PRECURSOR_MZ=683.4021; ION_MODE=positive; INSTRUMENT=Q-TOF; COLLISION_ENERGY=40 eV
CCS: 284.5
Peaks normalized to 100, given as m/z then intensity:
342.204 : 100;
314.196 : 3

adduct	[2M+H]+
neutral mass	341.1964
formula	C17H23N7O
smiles	CC(Cc1cc(NC(=O)c2cnc3c(c2)nnn3C)[nH]n1)C(C)(C)C
